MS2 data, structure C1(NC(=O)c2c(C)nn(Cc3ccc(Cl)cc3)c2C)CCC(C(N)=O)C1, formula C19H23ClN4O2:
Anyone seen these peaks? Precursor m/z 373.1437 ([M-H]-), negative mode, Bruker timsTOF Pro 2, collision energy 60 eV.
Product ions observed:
81.044, 5 = C4H5N2-; 94.054, 2 = C5H6N2-; 107.061, 19 = C6H7N2-; 109.040, 7 = C5H5N2O-; 125.016, 100 = C7H6Cl-; 219.066, 5; 219.070, 11 = C12H12ClN2-
Collision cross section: 196.6
